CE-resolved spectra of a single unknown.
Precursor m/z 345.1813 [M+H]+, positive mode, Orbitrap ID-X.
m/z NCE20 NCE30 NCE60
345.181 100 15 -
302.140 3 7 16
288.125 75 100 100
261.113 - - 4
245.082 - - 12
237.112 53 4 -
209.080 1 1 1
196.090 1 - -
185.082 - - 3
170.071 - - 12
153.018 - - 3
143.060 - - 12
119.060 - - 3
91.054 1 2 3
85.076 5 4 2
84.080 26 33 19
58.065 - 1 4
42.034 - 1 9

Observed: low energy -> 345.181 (C20H21N6+) base peak; high energy -> 288.125 (C17H14N5+) base peak.
Annotated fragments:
302.140 C18H16N5+; 288.125 C17H14N5+; 245.082 C15H9N4+; 84.080 C5H10N+
Candidate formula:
C20H20N6
Translate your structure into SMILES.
CN1CCN(c2nc3ccccc3c3nc(-c4ccccc4)nn23)CC1
